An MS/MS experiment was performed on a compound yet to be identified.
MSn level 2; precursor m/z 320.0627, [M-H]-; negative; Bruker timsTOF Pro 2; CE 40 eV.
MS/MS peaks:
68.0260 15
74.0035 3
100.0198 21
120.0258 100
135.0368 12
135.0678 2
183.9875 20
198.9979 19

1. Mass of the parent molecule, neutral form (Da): 321.0696
2. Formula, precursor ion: C13H11FN5O2S-
3. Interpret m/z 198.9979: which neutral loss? C6H7N3
4. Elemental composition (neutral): C13H12FN5O2S
5. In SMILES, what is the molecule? N#Cc1cc(F)ccc1S(=O)(=O)NC1CCCn2ncnc21
